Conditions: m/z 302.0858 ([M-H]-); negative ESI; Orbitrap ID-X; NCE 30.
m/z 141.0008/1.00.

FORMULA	C16H17NO3S
NAME	3-(benzenesulfonyl)-N-(2-methylphenyl)propanamide
SMILES	Cc1ccccc1NC(=O)CCS(=O)(=O)c1ccccc1
